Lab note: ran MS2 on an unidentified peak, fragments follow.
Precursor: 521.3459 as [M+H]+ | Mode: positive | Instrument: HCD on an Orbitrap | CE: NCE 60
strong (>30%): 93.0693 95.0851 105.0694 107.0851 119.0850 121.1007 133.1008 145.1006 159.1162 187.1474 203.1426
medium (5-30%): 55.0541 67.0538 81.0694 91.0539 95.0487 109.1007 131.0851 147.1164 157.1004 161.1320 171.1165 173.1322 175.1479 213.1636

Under [M+H]+, neutral M equals 521.3459 - 1.0073 = 520.3386 Da.
Formula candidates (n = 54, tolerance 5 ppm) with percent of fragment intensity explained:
C27H40N10O -0.1 ppm, 100%
C34H48O2S +2.2 ppm, 100%
C26H44N6O5 +2.5 ppm, 100%
C30H48O7 -2.7 ppm, 100%
Coverage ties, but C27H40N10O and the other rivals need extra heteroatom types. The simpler C30H48O7 is right (-2.7 ppm; RDBE 7).
Major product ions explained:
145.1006 C11H13+, loss of C19H36O7
119.0850 C9H11+, loss of C21H38O7
107.0851 C8H11+, loss of C22H38O7
105.0694 C8H9+, loss of C22H40O7
95.0851 C7H11+, loss of C23H38O7
The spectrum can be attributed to Platicodigenin, C30H48O7, CC1(C)CCC2(C(=O)O)C(O)CC3(C)C(=CCC4C5(C)CC(O)C(O)C(CO)(CO)C5CCC43C)C2C1.
Biosynthetic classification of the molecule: Terpenoids > Triterpenoids > Oleanane triterpenoids
Family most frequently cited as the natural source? Campanulaceae
